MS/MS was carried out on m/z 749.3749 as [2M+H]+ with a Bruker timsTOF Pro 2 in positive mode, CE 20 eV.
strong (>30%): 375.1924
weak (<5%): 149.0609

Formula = C20H26N2O5
Fragments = 375.1924 C20H27N2O5+
Smiles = CCOc1ccc(C(=O)N2CCC(NC(=O)C3(C(=O)O)CCC3)CC2)cc1
